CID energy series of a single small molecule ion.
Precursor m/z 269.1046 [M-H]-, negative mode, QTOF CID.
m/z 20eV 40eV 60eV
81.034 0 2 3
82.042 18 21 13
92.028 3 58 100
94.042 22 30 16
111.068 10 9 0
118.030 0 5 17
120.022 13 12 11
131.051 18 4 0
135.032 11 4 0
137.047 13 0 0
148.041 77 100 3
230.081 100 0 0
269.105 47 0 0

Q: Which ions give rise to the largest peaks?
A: 230.081 C11H10N4O2-, 148.041 C8H6NO2-, 137.047 C5H5N4O-, 131.051 C9H7O-, 120.022 C5H2N3O-, 118.030 C7H4NO-, 111.068 C4H7N4-, 94.042 C4H4N3-
Q: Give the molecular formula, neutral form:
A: C14H14N4O2
Q: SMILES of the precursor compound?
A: C#CCOc1ccc(C(=O)NCCc2nnc[nH]2)cc1
